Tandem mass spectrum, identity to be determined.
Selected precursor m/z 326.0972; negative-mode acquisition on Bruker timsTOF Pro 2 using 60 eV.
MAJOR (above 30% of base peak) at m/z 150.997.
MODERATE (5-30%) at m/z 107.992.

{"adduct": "[M-H]-", "formula": "C17H17N3O2S", "smiles": "CC(CNC(=O)Cn1cnc2ccsc2c1=O)c1ccccc1"}
